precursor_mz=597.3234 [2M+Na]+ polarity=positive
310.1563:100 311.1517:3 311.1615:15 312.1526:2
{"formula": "C13H25N3O2S", "instrument": "Bruker timsTOF Pro 2", "collision_energy": "20 eV", "ccs": "253.9"}
